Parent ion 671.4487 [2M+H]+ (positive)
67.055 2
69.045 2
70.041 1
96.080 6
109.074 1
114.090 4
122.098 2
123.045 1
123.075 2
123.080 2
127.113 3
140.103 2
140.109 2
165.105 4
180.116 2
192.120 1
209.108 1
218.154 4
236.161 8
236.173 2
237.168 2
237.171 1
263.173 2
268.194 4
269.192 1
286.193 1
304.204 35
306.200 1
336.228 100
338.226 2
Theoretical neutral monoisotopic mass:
335.2209
Elemental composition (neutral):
C18H29N3O3
Fragmentation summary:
336.228 C18H30N3O3+; 304.204 C17H26N3O2+; 96.080 C6H10N+
SMILES:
COC1(C(=O)NC2CC(Cn3ccnc3)CC2O)CCCCCC1
Which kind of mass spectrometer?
Bruker timsTOF Pro 2
CE:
60 eV
Collision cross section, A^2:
257.6
